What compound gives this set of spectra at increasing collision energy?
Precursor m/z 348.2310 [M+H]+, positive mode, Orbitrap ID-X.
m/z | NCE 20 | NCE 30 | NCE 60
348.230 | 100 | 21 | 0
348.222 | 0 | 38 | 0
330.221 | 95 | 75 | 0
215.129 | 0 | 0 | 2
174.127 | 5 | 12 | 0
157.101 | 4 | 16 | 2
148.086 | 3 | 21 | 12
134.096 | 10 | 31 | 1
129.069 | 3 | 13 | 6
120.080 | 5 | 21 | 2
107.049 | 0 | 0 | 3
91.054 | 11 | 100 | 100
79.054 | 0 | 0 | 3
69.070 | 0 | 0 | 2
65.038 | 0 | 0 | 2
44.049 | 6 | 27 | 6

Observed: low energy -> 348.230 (C24H30NO+) base peak; high energy -> 91.054 (C7H7+) base peak.
1. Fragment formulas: 330.221 C24H28N+; 174.127 C12H16N+; 157.101 C12H13+; 134.096 C9H12N+; 129.069 C10H9+; 120.080 C8H10N+; 91.054 C7H7+; 44.049 C2H6N+
2. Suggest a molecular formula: C24H29NO
3. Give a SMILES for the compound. CN(CC#CCC(O)(c1ccccc1)C1CCCC1)Cc1ccccc1
